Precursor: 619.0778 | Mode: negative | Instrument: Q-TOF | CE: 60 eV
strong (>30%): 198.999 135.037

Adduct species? [2M-H]-. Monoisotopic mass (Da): 310.0424. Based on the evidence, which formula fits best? C13H11FN2O4S. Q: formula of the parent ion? C26H21F2N4O8S2-. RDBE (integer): 9. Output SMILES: N#Cc1ccc(S(=O)(=O)NC2C=CC(C(=O)O)C2)cc1F.
